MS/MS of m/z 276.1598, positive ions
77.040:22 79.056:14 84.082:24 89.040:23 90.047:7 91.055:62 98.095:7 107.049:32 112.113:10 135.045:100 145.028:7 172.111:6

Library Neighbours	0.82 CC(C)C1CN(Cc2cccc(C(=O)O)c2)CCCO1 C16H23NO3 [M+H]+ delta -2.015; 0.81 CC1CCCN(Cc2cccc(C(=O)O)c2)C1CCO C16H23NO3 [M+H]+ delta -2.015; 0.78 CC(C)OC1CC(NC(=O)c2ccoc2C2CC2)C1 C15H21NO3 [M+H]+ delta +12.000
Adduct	[M+H]+
Formula	C16H21NO3
Fragments	135.045 C8H7O2+; 107.049 C7H7O+; 91.055 C7H7+; 89.040 C7H5+; 84.082 C5H10N+
Rdbe	7
Smiles	CC1(C)CCCN(C(=O)Cc2cccc(C(=O)O)c2)C1
Instrument	Bruker timsTOF Pro 2
Collision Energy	60 eV
